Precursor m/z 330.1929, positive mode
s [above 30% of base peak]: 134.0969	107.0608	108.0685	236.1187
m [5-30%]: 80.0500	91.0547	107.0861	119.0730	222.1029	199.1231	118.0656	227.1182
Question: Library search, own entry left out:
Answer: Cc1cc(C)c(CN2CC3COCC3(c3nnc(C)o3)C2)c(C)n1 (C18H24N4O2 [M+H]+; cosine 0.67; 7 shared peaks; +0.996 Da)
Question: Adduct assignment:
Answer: [M+H]+
Question: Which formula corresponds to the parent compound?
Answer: C17H23N5O2
Question: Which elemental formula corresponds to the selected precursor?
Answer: C17H24N5O2+
Question: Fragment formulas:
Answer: 227.1182 C14H15N2O+, 199.1231 C13H15N2+, 134.0969 C9H12N+, 119.0730 C8H9N+, 118.0656 C8H8N+, 108.0685 C6H8N2+, 107.0608 C6H7N2+, 80.0500 C5H6N+
Question: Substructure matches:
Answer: amide; methoxy; pyridine; pyrrolidine
Question: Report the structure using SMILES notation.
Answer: c1(C(C)(C)C)ccc(C(=O)N2CC(OC)C(c3c[nH]nn3)C2)nc1
Question: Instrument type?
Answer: Bruker timsTOF Pro 2
Question: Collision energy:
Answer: 60 eV
Question: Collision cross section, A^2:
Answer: 183.4
